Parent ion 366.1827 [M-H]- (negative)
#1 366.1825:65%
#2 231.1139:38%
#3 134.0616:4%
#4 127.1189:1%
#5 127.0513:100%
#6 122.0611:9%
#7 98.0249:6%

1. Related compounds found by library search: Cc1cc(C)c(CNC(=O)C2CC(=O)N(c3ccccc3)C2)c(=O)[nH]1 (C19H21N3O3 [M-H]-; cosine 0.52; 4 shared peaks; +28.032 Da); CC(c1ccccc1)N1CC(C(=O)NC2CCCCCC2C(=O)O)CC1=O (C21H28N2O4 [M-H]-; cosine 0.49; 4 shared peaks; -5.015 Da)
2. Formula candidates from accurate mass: C21H25N3O3 (+1.0 ppm), C16H28F3N3OS (-1.5 ppm), C13H26F5N3O3 (+1.5 ppm), C14H30FN5OS2 (+6.5 ppm), C18H29N3O3S (-8.1 ppm); 48 CHNOPSFCl formulas within 10 ppm
3. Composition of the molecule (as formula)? C21H25N3O3
4. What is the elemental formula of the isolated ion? C21H24N3O3-
5. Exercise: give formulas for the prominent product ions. 231.1139 C13H15N2O2-; 134.0616 C8H8NO-; 127.0513 C5H7N2O2-; 122.0611 C7H8NO-; 98.0249 C4H4NO2-
6. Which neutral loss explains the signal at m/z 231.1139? C8H9NO
7. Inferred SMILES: Cc1cc(C)c(CNC(=O)C2CC(=O)N(CCc3ccccc3)C2)c(=O)[nH]1
8. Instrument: Bruker timsTOF Pro 2
9. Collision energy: 20 eV
10. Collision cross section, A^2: 189.8
